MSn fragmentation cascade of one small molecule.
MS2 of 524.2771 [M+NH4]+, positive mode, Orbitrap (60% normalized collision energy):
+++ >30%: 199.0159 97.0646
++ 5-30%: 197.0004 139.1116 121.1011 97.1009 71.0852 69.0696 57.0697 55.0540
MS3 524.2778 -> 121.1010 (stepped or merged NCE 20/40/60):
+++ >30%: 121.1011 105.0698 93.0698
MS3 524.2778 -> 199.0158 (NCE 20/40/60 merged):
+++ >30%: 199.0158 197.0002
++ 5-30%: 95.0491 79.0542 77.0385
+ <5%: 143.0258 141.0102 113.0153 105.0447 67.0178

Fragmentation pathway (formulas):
C28H43ClNO6+ -(C19H30ClNO6)-> C9H13+
C28H43ClNO6+ -(C19H35NO3)-> C9H8ClO3+
{"formula": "C28H39ClO6", "name": "Cylindrol A4", "smiles": "CC(=CCc1c(O)c(Cl)c(C)c(C=O)c1O)C(CC1(C)C(C)CCC(=O)C1C)OC(=O)CC(C)C", "reported_from": "Thelonectria lucida"}
